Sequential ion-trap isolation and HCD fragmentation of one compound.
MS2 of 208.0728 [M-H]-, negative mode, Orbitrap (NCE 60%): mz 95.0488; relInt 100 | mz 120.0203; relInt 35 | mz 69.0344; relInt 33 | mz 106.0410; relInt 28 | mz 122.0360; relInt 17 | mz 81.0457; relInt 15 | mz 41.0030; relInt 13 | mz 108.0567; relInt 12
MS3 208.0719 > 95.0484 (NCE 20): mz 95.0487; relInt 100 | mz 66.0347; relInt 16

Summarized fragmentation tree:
C9H10N3O3- -(C5H5O3)-> C4H5N3-
State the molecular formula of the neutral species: C9H11N3O3. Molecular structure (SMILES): OC(=O)CN1C(=O)CCn2nc(C)cc21.
